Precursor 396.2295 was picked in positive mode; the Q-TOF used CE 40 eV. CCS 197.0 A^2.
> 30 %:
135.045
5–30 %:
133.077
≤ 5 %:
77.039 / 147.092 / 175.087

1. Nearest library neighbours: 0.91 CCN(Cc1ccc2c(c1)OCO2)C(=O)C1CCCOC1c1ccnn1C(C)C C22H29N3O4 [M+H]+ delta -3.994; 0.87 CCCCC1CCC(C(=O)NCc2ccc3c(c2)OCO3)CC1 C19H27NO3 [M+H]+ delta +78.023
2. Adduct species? [M+H]+
3. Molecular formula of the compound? C23H29N3O3
4. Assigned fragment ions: 135.045 C8H7O2+; 133.077 C8H9N2+
5. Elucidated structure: c1cnn(C(C)C)c1C12CCC(C1)C2C(=O)N(CC)Cc1ccc2c(c1)OCO2
